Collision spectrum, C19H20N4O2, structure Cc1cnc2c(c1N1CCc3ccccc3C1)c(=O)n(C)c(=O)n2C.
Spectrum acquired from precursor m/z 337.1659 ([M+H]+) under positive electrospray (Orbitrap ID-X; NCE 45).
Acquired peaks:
Mass = 105.070,117.070,122.060,132.081,149.071,176.082,206.092,233.103,280.145,319.154,337.166
Relative intensity = 5,5,5,51,39,4,100,69,10,2,25
